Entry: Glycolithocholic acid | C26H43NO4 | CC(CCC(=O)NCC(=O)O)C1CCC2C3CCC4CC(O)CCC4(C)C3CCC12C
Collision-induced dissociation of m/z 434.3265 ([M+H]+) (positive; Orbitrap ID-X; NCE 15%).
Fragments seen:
76.0387 [9]
323.2733 [7]
341.2835 [14]
416.3156 [100]
434.3252 [2]
